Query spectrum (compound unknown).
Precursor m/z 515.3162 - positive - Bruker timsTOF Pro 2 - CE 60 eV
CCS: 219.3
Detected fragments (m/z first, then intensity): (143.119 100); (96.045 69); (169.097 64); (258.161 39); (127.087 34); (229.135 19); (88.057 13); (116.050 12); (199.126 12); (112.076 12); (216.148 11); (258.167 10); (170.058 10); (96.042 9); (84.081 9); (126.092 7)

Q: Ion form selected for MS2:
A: [2M+H]+
Q: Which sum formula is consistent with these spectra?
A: C12H20FN3O2
Q: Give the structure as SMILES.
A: CC(=O)NC1CCCN(C(=O)C2(F)CCNC2)C1
